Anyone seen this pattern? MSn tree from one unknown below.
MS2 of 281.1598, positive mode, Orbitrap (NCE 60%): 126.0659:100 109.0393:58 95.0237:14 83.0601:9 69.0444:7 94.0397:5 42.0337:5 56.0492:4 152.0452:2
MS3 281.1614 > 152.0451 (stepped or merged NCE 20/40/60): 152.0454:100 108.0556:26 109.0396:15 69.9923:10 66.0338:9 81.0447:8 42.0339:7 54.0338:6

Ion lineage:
C13H21N4O3+ -(C7H15NO)-> C6H6N3O2+
Adduct	[M+H]+
Formula	C13H20N4O3
Smiles	COc1nccc(NC(=O)NC2CCOC(C)(C)C2)n1
